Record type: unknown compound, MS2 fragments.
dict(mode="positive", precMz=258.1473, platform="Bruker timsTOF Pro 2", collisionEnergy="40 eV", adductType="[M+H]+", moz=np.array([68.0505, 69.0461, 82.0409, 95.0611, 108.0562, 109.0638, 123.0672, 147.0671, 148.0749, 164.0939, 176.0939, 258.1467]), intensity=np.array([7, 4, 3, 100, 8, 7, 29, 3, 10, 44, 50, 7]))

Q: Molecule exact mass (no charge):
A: 257.1389
Q: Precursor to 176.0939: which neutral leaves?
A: C4H6N2
Q: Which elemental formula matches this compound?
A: C12H15N7
Q: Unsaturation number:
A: 9
Q: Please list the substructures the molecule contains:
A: aniline nitrogen, pyrazole, pyrimidine
Q: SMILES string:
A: C(Cc1cc[nH]n1)Nc1cc(C)nc2nc(C)nn12
